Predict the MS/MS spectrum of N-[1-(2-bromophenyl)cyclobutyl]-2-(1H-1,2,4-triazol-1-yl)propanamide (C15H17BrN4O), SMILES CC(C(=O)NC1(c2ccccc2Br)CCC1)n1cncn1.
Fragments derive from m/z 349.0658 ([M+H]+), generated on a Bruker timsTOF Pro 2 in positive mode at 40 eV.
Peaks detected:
mz,intensity
130.0782,100
129.0702,31
70.0401,10
208.9964,7
143.0856,7
141.0746,5
156.0935,5
115.0544,4
128.0622,4
72.0446,4
182.9811,2
158.1090,2
168.9657,2
